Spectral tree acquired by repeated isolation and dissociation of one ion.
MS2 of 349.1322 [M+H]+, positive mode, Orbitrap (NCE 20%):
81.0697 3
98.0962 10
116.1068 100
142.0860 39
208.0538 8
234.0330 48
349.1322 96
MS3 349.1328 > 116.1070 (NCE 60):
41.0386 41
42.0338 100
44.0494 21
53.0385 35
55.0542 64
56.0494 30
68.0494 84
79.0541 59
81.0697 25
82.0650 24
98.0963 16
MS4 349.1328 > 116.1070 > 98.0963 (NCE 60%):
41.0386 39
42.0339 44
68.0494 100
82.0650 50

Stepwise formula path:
C16H21N4O3S+ -(C10H7N3O2S)-> C6H14NO+ -(H2O)-> C6H12N+
{"formula": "C16H20N4O3S", "smiles": "COc1ccc(-c2nnc(NC(=O)N3CC(O)C(C)(C)C3)s2)cc1"}
